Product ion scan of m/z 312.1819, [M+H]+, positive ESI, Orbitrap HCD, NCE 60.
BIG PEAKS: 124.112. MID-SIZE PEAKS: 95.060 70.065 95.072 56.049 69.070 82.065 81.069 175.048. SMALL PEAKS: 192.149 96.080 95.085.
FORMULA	C17H21N5O
SMILES	C(Oc1cc(C#N)ccn1)C1CCN(CCn2cccn2)CC1
